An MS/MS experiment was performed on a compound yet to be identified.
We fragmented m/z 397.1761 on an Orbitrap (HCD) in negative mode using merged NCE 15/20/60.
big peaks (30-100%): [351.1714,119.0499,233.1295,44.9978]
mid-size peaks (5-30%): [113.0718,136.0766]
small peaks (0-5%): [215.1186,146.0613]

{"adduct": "[M+HCOO]-", "formula": "C21H24N2O3", "smiles": "CC(NC(=O)C1CCCN1C(=O)Cc1ccccc1)c1cccc(O)c1"}
